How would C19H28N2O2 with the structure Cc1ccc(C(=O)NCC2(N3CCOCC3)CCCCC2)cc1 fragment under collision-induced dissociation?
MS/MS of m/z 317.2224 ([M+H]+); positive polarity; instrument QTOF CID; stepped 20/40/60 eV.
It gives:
+++ over 30% at m/z 91.055 119.050 230.155 317.223.
++ 5 to 30% at m/z 88.076 93.070 95.086 136.076.
Collision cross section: 178.5
